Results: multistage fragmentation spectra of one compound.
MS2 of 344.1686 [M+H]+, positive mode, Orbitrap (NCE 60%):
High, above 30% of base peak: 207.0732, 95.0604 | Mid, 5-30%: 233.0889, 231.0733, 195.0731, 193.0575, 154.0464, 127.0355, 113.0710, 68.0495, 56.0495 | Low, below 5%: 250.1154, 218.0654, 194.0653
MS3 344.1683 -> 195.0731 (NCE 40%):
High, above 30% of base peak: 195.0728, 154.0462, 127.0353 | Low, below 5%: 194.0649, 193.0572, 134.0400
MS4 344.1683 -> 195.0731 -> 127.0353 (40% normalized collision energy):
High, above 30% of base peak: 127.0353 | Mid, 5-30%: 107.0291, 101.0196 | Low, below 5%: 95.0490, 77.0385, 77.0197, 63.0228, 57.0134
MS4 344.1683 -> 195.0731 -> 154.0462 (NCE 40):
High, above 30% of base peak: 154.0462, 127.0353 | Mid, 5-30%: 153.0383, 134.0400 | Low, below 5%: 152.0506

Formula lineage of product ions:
C18H20F2N5+ -(C8H11N3)-> C10H9F2N2+ -(C2H3N)-> C8H6F2N+
Formula: C18H19F2N5
Smiles: Cc1cn[nH]c1CNC1CCc2nc(-c3ccc(F)cc3F)cn2C1
